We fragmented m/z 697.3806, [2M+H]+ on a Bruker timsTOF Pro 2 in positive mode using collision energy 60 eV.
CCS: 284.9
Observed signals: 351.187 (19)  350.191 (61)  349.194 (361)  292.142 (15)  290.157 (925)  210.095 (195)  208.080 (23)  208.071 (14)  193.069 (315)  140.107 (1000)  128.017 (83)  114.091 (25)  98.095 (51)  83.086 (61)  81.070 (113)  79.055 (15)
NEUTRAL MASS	348.1871
PRECURSOR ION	C38H57N4O4S2+
FRAGMENTS	349.194 C19H29N2O2S+, 290.157 C17H24NOS+, 210.095 C11H16NOS+, 193.069 C11H13OS+, 140.107 C8H14NO+
FORMULA	C19H28N2O2S
RDBE	7
GROUPS	amide, thiophene
SMILES	C1CCCC(c2cc(C(=O)NC3CCC(NC(C)=O)CC3)cs2)C1
